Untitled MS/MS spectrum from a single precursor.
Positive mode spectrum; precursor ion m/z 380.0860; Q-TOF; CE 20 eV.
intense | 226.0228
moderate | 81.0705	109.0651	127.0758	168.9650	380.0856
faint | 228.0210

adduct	[M+H]+
formula	C18H22BrNO3
smiles	C(=O)(O)C1CCC(C(=O)N(Cc2cccc(Br)c2)C2CC2)CC1
name	4-{[(3-bromophenyl)methyl](cyclopropyl)carbamoyl}cyclohexane-1-carboxylic acid
